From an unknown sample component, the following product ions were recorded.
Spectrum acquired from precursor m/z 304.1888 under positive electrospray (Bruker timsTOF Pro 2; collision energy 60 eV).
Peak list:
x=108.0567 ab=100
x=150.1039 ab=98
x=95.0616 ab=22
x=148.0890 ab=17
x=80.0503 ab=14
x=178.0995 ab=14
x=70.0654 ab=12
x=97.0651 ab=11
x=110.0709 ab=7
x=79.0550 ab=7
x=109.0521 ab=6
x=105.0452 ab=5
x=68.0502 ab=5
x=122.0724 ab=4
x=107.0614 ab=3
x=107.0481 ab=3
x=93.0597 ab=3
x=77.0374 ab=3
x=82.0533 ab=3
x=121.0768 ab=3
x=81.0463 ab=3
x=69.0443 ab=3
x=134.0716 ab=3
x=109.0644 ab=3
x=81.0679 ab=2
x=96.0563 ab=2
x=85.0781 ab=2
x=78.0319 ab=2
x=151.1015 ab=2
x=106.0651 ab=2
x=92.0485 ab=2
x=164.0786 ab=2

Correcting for [M+H]+, the parent compound comes out at 304.1888 - 1.0073 = 303.1815 Da.
15 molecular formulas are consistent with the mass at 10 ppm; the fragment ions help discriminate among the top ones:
C11H22FN7O2 -1.2 ppm, 97%
C14H21N7O +2.5 ppm, 98%
C12H26N5O2P -2.9 ppm, 93%
C11H25N7OS -8.6 ppm, 88%
Given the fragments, C14H21N7O is the most plausible formula (+2.5 ppm; RDBE 8).
Formulas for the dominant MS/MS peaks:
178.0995 C9H12N3O+, loss of C5H10N4
150.1039 C8H12N3+, loss of C6H10N4O
148.0890 C8H10N3+, loss of C6H12N4O
108.0567 C5H6N3+, loss of C9H16N4O
95.0616 C5H7N2+, loss of C9H15N5O
80.0503 C5H6N+, loss of C9H16N6O
70.0654 C4H8N+, loss of C10H14N6O
Which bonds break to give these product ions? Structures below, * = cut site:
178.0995 *C1CCCN(c2cnn(C)c2)C1=O
108.0567 *CN(*)c1cnn(C)c1
Identified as 3-{4-[(ethylamino)methyl]-1H-1,2,3-triazol-1-yl}-1-(1-methyl-1H-pyrazol-4-yl)piperidin-2-one (C14H21N7O); SMILES: CCNCc1cn(C2CCCN(c3cnn(C)c3)C2=O)nn1
